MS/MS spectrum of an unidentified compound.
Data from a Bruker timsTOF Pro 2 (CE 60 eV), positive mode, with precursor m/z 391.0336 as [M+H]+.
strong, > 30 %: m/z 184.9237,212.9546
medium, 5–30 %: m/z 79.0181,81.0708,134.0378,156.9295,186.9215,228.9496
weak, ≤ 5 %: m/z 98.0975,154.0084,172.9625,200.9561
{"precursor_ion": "C14H20BrN2O4S+", "formula": "C14H19BrN2O4S", "rdbe": "6", "smiles": "NCC1CCCC1NS(=O)(=O)c1cc2c(cc1Br)OCCO2"}
